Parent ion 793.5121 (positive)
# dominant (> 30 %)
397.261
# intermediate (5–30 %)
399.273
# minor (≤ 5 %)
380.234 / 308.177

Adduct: [2M+H]+
Formula: C23H32N4O2
Smiles: Cc1cc(C(=O)N2CCCC(C3CC(N)CCO3)C2)nn1-c1cc(C)cc(C)c1
Instrument: Bruker timsTOF Pro 2
Collision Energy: 40 eV
Ccs: 272.2
